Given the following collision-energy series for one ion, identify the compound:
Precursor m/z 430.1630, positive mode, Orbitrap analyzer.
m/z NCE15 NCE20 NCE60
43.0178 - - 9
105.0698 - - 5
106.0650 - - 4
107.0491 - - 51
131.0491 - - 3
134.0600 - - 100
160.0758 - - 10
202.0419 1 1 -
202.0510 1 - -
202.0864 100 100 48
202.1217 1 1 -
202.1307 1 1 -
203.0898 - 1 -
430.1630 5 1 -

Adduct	[M+H]+
Fragments	202.0864 C12H12NO2+; 107.0491 C7H7O+
Formula	C22H19N7O3
Class	Oxazoles
Smiles	COc1ccccc1-c1nc(Cn2nnc(-c3nc(-c4ccccn4)no3)c2C)c(C)o1
